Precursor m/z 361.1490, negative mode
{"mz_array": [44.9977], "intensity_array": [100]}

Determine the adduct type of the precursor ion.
[M+HCOO]-
What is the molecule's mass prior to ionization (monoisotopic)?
316.1511
Neutral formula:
C14H19F3N4O
Functional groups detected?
amide; pyrrolidine; pyrimidine; trifluoromethyl
Structure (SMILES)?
CC(C)(C)NC(=O)C1CCN(c2nccc(C(F)(F)F)n2)C1
Instrument:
Orbitrap ID-X
Energy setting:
NCE 60%
